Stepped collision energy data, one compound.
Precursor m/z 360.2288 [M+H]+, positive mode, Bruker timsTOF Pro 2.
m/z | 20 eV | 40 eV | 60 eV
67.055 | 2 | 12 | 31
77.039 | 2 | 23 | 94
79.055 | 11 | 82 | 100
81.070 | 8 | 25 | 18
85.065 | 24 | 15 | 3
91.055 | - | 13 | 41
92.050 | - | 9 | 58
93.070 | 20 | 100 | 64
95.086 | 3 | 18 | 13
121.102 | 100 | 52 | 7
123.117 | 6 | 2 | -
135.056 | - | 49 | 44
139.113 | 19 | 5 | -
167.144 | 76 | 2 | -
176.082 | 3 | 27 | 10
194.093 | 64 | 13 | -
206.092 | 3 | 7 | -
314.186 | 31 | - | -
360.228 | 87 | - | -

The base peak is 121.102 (C9H13+) when the collision energy is low and 79.055 (C6H7+) when it is high.
- Exercise: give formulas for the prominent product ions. 314.186 C18H24N3O2+, 194.093 C9H12N3O2+, 176.082 C9H10N3O+, 167.144 C11H19O+, 139.113 C9H15O+, 135.056 C7H7N2O+, 121.102 C9H13+, 95.086 C7H11+
- Molecular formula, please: C20H29N3O3
- Output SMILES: CCOC1CC(N(C)C(=O)c2cc(C)c(C(N)=O)cn2)C12CCCCC2
